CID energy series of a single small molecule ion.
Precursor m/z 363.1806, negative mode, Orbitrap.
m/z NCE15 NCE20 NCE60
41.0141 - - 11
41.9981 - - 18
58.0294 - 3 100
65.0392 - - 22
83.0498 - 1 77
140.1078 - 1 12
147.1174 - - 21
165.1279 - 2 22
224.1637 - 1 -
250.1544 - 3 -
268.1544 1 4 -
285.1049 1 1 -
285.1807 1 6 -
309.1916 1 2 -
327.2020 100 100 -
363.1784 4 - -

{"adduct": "[M+Cl]-", "fragments": "165.1279 C11H17O-, 140.1078 C8H14NO-, 83.0498 C5H7O-, 58.0294 C2H4NO-, 41.9981 CNO-, 41.0141 CHN2-", "formula": "C15H28N4O4", "smiles": "CCC(CC)C(NC(C)=O)C1C(N=C(N)N)CC(C(=O)O)C1O", "name": "Peramivir"}
